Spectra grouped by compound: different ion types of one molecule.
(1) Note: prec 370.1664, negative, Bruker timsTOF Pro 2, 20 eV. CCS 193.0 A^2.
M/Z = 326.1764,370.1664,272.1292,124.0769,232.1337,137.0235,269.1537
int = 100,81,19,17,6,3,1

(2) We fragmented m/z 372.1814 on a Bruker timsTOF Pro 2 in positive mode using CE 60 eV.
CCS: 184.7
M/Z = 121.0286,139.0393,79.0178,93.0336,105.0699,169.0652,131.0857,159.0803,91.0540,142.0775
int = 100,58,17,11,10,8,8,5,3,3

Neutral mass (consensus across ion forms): 371.1737 from 370.1664 as [M-H]-, 371.1741 from 372.1814 as [M+H]+
Formula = C21H25NO5
Fragments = from the [M-H]- precursor, 326.1764 C20H24NO3-; 272.1292 C16H18NO3-; 232.1337 C14H18NO2-; 124.0769 C7H10NO-
Name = 2-methyl-5-({N-methyl-1-[2-(4-methylphenyl)oxan-3-yl]formamido}methyl)furan-3-carboxylic acid
Smiles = Cc1ccc(C2OCCCC2C(=O)N(C)Cc2cc(C(=O)O)c(C)o2)cc1
